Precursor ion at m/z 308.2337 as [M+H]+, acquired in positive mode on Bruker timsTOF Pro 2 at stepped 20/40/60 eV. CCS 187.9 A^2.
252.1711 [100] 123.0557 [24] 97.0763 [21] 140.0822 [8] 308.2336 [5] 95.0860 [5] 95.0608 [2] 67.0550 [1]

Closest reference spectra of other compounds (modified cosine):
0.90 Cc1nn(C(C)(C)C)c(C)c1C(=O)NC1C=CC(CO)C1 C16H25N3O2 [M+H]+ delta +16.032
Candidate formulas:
C17H29N3O2 (+1.5 ppm), C12H30ClN7 (+4.2 ppm), C15H28F3N3 (+9.4 ppm); 9 CHNOPSFCl formulas within 10 ppm
Which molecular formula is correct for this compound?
C17H29N3O2
Structure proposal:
N(C(=O)c1c(C)nn(C(C)(C)C)c1C)C1CCC(CO)CC1
